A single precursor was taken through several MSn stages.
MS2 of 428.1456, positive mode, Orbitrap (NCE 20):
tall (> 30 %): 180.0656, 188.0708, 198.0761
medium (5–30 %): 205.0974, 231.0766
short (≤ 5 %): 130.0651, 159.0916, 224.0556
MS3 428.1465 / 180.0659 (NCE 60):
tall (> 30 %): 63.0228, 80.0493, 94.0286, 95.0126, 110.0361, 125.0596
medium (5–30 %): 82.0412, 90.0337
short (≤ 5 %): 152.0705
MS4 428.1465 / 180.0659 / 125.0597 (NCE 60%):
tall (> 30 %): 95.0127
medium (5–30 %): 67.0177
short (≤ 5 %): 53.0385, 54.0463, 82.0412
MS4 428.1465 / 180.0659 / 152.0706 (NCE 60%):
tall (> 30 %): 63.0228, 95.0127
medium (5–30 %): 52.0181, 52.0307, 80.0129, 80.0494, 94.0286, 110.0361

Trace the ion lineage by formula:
C21H22N3O7+, minus C12H12N2O4 gives C9H10NO3+, minus C2HNO gives C7H9O2+
C21H22N3O7+, minus C12H12N2O4 gives C9H10NO3+, minus CO gives C8H10NO2+
ADDUCT	[M+H]+
FORMULA	C21H21N3O7
CLASS	Carboxylic acids and derivatives
SMILES	COc1cc(NC(=O)NC(Cc2c[nH]c3ccccc23)C(=O)O)c(C(=O)O)cc1OC
